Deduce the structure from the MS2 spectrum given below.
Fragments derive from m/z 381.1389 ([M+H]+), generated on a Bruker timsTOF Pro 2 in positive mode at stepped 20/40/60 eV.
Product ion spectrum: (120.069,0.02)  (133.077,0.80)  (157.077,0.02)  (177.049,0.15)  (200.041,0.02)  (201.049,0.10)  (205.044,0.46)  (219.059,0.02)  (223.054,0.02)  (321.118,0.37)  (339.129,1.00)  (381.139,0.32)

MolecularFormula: C20H20N4O2S. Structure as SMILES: CC(=O)N1CCc2cccc(NC(=O)c3csc(-c4ccc(C)n4C)n3)c21.
